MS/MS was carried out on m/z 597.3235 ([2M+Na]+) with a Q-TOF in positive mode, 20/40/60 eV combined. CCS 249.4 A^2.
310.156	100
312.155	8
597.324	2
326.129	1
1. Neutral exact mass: 287.1667
2. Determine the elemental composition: C13H25N3O2S
3. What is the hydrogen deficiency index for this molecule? 3
